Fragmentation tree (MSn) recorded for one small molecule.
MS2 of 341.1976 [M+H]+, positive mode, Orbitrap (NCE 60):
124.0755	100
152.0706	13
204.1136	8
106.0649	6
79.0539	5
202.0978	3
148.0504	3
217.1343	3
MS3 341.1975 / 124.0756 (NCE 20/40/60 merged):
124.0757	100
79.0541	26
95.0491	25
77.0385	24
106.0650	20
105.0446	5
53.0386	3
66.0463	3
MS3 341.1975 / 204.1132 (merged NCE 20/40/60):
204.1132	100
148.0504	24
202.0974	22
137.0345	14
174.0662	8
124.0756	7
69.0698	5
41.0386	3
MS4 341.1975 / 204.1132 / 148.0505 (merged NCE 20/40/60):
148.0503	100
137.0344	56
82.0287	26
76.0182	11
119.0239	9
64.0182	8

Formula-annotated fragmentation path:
C19H25N4O2+, minus C8H11NO gives C11H14N3O+, minus C4H8 gives C7H6N3O+
- Deduce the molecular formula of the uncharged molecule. C19H24N4O2
- What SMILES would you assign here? Cc1cnc(C(=O)N2CCCCC2c2nnc(C3CCC3)o2)c(C)c1
